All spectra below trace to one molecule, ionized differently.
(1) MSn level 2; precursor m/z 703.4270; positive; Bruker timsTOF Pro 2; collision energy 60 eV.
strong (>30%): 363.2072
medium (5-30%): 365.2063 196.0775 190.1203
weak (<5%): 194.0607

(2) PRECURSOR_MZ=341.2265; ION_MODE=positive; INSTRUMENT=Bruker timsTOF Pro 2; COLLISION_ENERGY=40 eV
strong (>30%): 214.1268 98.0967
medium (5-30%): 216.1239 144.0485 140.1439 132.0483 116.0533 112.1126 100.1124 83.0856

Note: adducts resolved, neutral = 340.2189 from 703.4270 as [2M+Na]+; 340.2192 from 341.2265 as [M+H]+.
- Formula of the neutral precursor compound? C18H32N2O2S
- Fragment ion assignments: from the [M+H]+ precursor, 214.1268 C11H20NOS+, 144.0485 C6H10NOS+, 140.1439 C9H18N+, 100.1124 C6H14N+, 98.0967 C6H12N+
- 2D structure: CC1CCN(C(=O)CSC(C)(C)C(=O)N2CCC(C)C2C)C1C
- What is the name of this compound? 1-(2,3-dimethylpyrrolidin-1-yl)-2-{[2-(2,3-dimethylpyrrolidin-1-yl)-2-oxoethyl]sulfanyl}-2-methylpropan-1-one
